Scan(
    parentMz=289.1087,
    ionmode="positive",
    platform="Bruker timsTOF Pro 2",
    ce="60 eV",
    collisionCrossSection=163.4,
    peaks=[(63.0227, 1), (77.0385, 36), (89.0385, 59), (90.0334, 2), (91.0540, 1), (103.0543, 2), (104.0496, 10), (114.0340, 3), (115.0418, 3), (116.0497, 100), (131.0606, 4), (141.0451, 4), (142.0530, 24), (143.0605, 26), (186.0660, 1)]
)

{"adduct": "[M+H]+", "neutral_mass": "288.1011", "formula": "C17H12N4O", "fragments": "77.0385 C6H5+", "diagnostic_ions": "77.0385 = phenyl", "groups": "benzene ring, pyrimidine", "smiles": "Cc1cccc2c1ncn1c(=O)c(-c3ccccc3)nnc21"}
